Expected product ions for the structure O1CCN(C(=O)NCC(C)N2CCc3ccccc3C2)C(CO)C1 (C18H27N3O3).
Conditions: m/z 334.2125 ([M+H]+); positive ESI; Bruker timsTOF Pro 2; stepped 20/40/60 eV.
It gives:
DOMINANT (above 30% of base peak) at m/z 201.124 [C9H17N2O3+], 334.213 [C18H28N3O3+], 217.134 [C13H17N2O+].
INTERMEDIATE (5-30%) at m/z 118.087 [C5H12NO2+], 113.071 [C5H9N2O+], 100.076 [C5H10NO+], 144.066 [C6H10NO3+], 70.065 [C4H8N+], 70.029 [C3H4NO+].
MINOR (below 5%) at m/z 174.128 [C12H16N+], 114.056 [C5H8NO2+], 134.097 [C9H12N+], 86.060 [C4H8NO+], 183.113 [C9H15N2O2+], 84.045 [C4H6NO+], 88.039 [C3H6NO2+].
Collision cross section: 181.0
